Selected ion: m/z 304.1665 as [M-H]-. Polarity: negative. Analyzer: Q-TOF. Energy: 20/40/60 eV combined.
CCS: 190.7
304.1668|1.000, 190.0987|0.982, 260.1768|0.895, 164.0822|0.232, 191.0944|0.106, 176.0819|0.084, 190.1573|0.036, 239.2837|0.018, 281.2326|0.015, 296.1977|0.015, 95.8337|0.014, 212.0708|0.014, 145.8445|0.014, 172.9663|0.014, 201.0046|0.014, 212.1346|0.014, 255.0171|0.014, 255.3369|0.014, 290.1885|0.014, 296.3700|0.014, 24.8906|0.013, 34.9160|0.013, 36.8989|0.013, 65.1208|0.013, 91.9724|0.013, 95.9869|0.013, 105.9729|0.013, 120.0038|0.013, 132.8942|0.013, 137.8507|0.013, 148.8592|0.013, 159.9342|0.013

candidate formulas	C16H23N3O3 (-0.5 ppm), C11H23F4N3O2 (+3.7 ppm), C9H20FN9O2 (+4.5 ppm), C16H26ClF2N (+5.2 ppm); 16 CHNOPSFCl formulas within 10 ppm
formula	C16H23N3O3
groups	carboxylic acid, methoxy, piperidine, pyrimidine
smiles	COc1c(C)nc(C2CC2)nc1N1CCCC(C)(C(=O)O)C1
